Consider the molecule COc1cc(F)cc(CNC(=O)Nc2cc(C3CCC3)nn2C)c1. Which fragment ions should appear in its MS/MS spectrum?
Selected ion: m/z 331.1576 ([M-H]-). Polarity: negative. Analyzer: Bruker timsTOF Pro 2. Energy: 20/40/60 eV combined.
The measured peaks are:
peak_mz: 107.049,120.057,122.073,135.080,150.104,152.052,180.046,331.158
abundance: 0.22,0.03,0.56,0.04,1.00,0.03,0.04,0.17
CCS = 184.6
